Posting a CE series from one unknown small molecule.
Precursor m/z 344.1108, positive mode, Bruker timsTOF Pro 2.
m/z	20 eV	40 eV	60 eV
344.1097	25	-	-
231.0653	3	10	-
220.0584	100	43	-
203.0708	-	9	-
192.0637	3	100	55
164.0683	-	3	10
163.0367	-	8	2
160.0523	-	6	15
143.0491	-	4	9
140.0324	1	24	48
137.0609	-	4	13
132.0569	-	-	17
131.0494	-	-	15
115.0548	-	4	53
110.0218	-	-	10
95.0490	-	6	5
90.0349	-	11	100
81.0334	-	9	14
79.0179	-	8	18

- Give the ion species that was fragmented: [M+H]+
- Note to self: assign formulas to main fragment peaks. 220.0584 C9H9F3NO2+, 192.0637 C8H9F3NO+, 160.0523 C10H8O2+, 140.0324 C4H5F3NO+, 81.0334 C5H5O+, 79.0179 C5H3O+
- Composition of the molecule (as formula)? C16H16F3NO4
- 2D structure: COc1ccccc1OCc1ccc(C(=O)N(C)CC(F)(F)F)o1
